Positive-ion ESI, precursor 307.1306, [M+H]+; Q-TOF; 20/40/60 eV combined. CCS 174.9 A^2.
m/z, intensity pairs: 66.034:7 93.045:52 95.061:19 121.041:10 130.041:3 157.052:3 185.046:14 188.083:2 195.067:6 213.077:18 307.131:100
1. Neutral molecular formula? C16H14N6O
2. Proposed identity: N-(5-cyano-1-ethyl-1H-1,3-benzodiazol-2-yl)-5-methylpyrazine-2-carboxamide
3. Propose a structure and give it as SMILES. c1nc(C)cnc1C(=O)Nc1nc2cc(C#N)ccc2n1CC
